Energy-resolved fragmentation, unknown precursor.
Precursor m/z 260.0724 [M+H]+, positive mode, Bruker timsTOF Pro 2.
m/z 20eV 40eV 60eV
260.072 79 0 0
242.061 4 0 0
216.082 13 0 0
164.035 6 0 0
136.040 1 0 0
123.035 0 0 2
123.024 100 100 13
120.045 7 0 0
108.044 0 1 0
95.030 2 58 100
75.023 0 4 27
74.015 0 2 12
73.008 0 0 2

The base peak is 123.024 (C7H4FO+) when the collision energy is low and 95.030 (C6H4F+) when it is high.
Assign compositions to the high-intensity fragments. 216.082 C13H11FNO+, 123.024 C7H4FO+, 95.030 C6H4F+, 75.023 C6H3+, 74.015 C6H2+. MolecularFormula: C14H10FNO3. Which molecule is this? 4-(4-fluorobenzamido)benzoic acid. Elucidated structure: O=C(O)c1ccc(NC(=O)c2ccc(F)cc2)cc1.
